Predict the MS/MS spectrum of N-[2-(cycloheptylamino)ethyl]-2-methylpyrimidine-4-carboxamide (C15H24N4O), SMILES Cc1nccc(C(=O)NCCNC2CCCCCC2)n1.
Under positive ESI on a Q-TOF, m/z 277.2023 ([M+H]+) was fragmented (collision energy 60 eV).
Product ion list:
93.045 999 C5H5N2+
95.061 24 C5H7N2+
120.057 613 C6H6N3+
146.072 21 C8H8N3+
164.083 65 C8H10N3O+
Ion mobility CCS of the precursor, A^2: 173.0
